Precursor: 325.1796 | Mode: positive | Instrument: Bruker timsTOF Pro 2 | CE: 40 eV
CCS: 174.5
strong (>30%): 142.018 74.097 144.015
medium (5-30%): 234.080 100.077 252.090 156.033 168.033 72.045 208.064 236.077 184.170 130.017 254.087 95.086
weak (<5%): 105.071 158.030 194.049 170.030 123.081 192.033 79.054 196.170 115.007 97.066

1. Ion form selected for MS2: [M+H]+
2. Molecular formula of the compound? C16H25ClN4O
3. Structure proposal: N1(c2ncc(Cl)cn2)CCC(CCC(=O)N(CC)CC)CC1
